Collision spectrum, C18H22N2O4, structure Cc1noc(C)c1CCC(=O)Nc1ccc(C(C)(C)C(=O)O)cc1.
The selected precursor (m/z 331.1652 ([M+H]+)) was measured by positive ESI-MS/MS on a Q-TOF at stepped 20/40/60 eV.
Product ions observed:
# 质荷比  相对强度  归属
68.049  6  C4H6N+
91.054  3
94.065  4  C6H8N+
106.065  9  C7H8N+
110.060  23  C6H8NO+
115.055  4  C9H7+
117.070  4  C9H9+
134.097  31  C9H12N+
152.071  4  C8H10NO2+
170.097  5  C12H12N+
216.102  7  C13H14NO2+
285.161  100  C17H21N2O2+
331.166  20  C18H23N2O4+
Collision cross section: 168.6
